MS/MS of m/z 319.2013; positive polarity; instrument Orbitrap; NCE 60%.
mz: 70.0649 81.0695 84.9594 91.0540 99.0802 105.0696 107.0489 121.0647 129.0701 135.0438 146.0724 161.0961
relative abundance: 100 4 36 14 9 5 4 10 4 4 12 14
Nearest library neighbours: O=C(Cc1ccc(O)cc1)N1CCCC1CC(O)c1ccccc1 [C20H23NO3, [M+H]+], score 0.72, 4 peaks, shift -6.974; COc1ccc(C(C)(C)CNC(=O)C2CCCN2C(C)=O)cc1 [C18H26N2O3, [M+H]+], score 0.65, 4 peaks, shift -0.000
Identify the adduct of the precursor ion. [M+H]+
From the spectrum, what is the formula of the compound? C18H26N2O3
Which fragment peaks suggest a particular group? 91.0540 = benzyl/tropylium; 70.0649 = pyrrolinium (proline/pyrrolidine immonium)
Output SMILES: COc1ccc(C2CCCN2C(=O)NCC2CCOCC2)cc1
